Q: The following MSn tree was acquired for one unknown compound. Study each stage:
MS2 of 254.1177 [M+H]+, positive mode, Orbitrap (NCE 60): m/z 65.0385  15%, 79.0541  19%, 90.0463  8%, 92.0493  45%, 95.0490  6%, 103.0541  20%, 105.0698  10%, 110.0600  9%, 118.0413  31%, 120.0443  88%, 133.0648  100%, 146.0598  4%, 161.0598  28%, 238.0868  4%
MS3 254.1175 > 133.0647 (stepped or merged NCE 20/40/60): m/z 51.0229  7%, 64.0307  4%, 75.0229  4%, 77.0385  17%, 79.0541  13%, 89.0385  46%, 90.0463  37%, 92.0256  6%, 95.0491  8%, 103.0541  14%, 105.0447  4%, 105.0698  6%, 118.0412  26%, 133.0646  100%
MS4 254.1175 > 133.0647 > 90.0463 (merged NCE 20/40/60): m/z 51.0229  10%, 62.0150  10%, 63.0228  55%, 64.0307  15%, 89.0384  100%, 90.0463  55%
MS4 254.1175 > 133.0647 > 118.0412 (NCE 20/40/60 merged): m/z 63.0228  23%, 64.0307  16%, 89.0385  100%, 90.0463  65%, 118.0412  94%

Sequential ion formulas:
C16H16NO2+ -(C7H7NO)-> C9H9O+ -(C2H3O)-> C7H6+
C16H16NO2+ -(C7H7NO)-> C9H9O+ -(CH3)-> C8H6O+
- Give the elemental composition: C16H15NO2
- Please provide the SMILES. COc1ccc(C=CC(=O)c2ccc(N)cc2)cc1
